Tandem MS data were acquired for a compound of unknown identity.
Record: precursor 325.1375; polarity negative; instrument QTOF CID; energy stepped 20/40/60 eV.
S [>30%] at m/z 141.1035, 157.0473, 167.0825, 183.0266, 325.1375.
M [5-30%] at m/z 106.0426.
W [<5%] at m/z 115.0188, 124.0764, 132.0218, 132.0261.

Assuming [M-H]-, what neutral mass results? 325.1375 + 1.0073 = 326.1448 Da.
formula_candidates=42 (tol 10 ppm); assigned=C16H20F2N2O3; error=+1.8 ppm; rdbe=7
Product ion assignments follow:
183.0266 C9H5F2O2-, loss of C7H14N2O
167.0825 C8H11N2O2-, loss of C8H8F2O
157.0473 C8H7F2O-, loss of C8H12N2O2
141.1035 C7H13N2O-, loss of C9H6F2O2
106.0426 C7H6O-, loss of C9H13F2N2O2
These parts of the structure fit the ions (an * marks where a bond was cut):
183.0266 *C(=O)Cc1ccc(OC(F)F)cc1
167.0825 *C(=O)NC1(C(N)=O)CCCCC1
157.0473 *Cc1ccc(OC(F)F)cc1
141.1035 *NC1(C(N)=O)CCCCC1
Verdict: NC(=O)C1(NC(=O)Cc2ccc(OC(F)F)cc2)CCCCC1 (formula C16H20F2N2O3).
